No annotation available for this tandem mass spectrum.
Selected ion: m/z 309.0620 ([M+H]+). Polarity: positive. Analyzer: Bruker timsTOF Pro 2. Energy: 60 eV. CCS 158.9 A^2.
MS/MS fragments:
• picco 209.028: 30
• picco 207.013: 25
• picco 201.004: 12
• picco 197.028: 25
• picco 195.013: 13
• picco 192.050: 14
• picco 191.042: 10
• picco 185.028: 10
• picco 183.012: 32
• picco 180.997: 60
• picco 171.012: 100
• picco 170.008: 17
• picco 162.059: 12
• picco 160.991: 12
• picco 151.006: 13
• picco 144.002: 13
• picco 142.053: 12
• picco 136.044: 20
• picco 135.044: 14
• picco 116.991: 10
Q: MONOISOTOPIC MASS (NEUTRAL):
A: 308.0539
Q: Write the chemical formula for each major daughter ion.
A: 197.028 C9H7ClFN2+, 183.012 C8H5ClFN2+, 171.012 C7H5ClFN2+, 170.008 C7HF3N2+, 151.006 C7H4ClN2+
Q: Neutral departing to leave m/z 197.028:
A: C3H6F2O2
Q: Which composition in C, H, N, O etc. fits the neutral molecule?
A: C12H12ClF3N2O2
Q: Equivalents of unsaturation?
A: 6
Q: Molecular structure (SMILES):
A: O=C(Nc1ccc(Cl)c(F)c1N1CCOCC1)C(F)F
